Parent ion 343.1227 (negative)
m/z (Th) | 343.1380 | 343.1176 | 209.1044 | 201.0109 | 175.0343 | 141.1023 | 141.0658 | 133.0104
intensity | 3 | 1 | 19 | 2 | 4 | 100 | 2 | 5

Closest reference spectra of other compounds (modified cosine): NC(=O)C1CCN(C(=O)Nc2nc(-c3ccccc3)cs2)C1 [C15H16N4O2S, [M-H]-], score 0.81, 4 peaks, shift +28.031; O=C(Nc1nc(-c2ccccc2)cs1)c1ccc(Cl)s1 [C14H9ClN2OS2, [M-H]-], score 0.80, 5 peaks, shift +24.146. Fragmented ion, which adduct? [M-H]-. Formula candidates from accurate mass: C16H24O6S (+1.8 ppm), C17H20N4O2S (-2.1 ppm), C10H17FN10OS (+2.4 ppm), C17H26ClO3P (-2.4 ppm); 72 CHNOPSFCl formulas within 10 ppm. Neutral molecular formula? C17H20N4O2S. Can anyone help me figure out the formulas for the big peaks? 141.1023 C7H13N2O-. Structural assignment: s1cc(-c2ccccc2)nc1NC(=O)N1CCC(CC(N)=O)CC1. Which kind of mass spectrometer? Bruker timsTOF Pro 2. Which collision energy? 40 eV. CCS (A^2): 256.7.
